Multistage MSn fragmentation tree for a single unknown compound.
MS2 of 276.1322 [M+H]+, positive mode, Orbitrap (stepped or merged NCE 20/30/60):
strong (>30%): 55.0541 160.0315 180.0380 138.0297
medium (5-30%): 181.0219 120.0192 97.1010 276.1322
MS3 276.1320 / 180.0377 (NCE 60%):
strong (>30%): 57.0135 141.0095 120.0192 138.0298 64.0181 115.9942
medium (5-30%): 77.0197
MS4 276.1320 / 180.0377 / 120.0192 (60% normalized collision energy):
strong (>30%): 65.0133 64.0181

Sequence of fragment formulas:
C12H17F3N3O+, minus C7H12 gives C5H5F3N3O+, minus F3H3 gives C5H2N3O+
Q: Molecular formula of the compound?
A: C12H16F3N3O
Q: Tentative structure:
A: CC(C)C1CC(NC(=O)c2[nH]ncc2C(F)(F)F)C1
